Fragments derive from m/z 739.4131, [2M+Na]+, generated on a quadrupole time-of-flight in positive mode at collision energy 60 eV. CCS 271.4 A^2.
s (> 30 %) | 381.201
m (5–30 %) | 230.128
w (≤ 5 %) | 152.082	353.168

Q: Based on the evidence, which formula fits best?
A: C18H26N6O2
Q: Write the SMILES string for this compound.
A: CC(C)c1nnc(C23CCC2CCN3C(=O)c2cnn(C(C)C)c2N)o1
